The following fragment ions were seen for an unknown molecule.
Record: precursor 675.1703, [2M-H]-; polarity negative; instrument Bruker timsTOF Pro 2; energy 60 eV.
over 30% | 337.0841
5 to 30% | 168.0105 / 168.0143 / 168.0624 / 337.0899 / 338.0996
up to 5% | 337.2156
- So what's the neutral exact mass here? 338.0901
- Assign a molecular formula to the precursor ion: C32H31F4N4O4S2-
- Give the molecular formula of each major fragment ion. 168.0624 C9H8F2N-
- Formula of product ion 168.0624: C9H8F2N-
- Elemental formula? C16H16F2N2O2S
- Determine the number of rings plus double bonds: 9
- Functional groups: aniline nitrogen, sulfonamide, benzene ring, aryl fluoride
- Name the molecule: 2-[(6,7-difluoro-1,2,3,4-tetrahydroquinolin-1-yl)methyl]benzene-1-sulfonamide
- Deduced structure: N1(Cc2ccccc2S(N)(=O)=O)CCCc2cc(F)c(F)cc21
